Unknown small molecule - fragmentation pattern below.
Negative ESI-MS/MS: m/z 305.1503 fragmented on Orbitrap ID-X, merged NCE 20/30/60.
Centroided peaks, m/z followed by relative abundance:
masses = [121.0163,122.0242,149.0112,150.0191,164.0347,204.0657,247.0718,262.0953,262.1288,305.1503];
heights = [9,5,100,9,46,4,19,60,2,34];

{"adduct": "[M-H]-", "formula": "C16H22N2O4", "smiles": "COc1cc(NC(=O)C2CCCC(=O)N2)ccc1OC(C)C"}
